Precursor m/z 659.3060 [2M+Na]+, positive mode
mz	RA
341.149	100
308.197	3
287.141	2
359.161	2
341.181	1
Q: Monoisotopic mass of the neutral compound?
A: 318.1580
Q: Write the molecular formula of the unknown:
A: C17H22N2O4
Q: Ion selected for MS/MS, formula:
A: C34H44N4NaO8+
Q: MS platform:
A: Bruker timsTOF Pro 2
Q: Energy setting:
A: 40 eV
Q: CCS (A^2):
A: 268.4
